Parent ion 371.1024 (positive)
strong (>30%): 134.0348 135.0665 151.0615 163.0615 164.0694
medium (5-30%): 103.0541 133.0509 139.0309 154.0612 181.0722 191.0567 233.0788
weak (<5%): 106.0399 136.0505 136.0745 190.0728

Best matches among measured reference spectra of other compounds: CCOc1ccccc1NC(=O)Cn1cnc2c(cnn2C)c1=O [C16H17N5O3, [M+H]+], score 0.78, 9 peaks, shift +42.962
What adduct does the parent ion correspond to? [M+H]+
Deduce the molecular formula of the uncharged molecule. C17H15ClN6O2
Peak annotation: 163.0615 C7H7N4O+; 151.0615 C6H7N4O+; 135.0665 C6H7N4+
What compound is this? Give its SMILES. Cn1cnc2ncn(Cc3nc(CCc4ccc(Cl)cc4)no3)c(=O)c21
Which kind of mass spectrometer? Orbitrap ID-X
Energy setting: NCE 60
